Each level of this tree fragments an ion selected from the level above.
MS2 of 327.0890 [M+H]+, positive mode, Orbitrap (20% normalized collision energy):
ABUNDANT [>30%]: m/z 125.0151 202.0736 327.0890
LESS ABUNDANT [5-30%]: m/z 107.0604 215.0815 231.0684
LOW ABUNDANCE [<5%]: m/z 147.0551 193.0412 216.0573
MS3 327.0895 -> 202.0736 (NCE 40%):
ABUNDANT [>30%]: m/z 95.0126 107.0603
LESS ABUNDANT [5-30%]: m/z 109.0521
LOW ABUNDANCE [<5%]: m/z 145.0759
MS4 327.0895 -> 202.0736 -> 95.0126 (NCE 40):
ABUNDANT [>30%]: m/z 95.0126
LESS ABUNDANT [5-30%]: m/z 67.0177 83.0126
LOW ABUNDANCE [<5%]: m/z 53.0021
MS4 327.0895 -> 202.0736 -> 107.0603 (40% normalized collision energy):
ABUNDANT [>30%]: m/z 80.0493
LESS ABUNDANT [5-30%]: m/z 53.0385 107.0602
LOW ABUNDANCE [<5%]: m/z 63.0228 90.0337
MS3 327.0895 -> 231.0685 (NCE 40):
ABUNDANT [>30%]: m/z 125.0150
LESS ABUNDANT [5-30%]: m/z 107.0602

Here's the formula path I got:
C18H16ClN2O2+ -(C7H6Cl)-> C11H10N2O2+ -(C6H7N2)-> C5H3O2+
C18H16ClN2O2+ -(C7H6Cl)-> C11H10N2O2+ -(C5H3O2)-> C6H7N2+
C18H16ClN2O2+ -(C5H4O2)-> C13H12ClN2+
Empirical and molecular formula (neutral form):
C18H15ClN2O2
Please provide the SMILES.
O=C(Nc1ccc(NCc2ccc(Cl)cc2)cc1)c1ccco1
